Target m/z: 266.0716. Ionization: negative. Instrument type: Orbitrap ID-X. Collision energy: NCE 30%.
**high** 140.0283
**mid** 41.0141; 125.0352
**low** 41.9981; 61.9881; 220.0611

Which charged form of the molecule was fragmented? [M-H]-
Molecule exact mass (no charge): 267.0790
Which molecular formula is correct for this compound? C10H13N5O2S
Can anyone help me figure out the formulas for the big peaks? 140.0283 C5H6N3S-, 125.0352 C5H5N2O2-, 41.0141 CHN2-
Which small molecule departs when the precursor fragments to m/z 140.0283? C5H6N2O2
Which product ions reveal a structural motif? 41.9981 = cyanate
Proposed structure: O=C(Nc1nc(C2CC2)ns1)NC1CCNC1=O
